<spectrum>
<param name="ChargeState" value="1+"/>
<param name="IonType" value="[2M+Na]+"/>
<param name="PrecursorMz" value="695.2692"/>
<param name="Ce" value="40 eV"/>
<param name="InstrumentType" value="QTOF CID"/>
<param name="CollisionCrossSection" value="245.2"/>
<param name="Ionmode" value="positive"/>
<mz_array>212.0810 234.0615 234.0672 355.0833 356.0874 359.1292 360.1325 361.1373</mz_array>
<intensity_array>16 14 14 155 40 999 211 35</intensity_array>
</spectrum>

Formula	C16H18F2N4O2
Smiles	O=C(NCCCc1nc(=O)[nH][nH]1)C1(c2ccc(F)cc2F)CCC1
